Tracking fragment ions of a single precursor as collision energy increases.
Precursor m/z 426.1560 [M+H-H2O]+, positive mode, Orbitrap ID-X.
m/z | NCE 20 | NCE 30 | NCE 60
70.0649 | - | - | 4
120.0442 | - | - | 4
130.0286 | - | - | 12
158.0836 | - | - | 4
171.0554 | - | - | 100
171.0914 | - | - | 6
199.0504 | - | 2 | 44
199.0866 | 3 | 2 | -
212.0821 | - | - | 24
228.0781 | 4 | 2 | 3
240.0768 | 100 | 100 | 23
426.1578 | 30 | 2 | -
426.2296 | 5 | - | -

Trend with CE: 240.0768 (C13H10N3O2+) dominant early, 171.0554 (C10H7N2O+) dominant late.
Annotated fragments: 240.0768 C13H10N3O2+; 212.0821 C12H10N3O+; 199.0504 C11H7N2O2+; 171.0554 C10H7N2O+; 130.0286 C8H4NO+
Which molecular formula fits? C24H21N5O4
Compound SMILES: CC1NC2N(C1=O)c1ccccc1C21CC2C(=O)N(C)C(O1)c1nc3ccccc3c(=O)n12
Compound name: Cottoquinazoline F
